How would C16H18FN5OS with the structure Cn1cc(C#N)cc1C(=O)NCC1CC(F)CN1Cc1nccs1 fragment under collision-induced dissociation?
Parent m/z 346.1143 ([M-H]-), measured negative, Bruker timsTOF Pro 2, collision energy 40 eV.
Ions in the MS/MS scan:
+++ >30%	103.0300	105.0463
++ 5-30%	91.0301
+ <5%	78.0347	104.0378
